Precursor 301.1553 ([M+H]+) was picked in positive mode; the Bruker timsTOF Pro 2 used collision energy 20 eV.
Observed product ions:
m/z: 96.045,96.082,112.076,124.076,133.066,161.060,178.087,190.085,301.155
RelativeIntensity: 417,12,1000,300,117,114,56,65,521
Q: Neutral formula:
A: C17H20N2O3
Q: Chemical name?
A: N-[(3-ethyl-5-methyl-1,2-oxazol-4-yl)methyl]-3,4-dihydro-2H-1-benzopyran-3-carboxamide
Q: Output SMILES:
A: CCc1noc(C)c1CNC(=O)C1COc2ccccc2C1
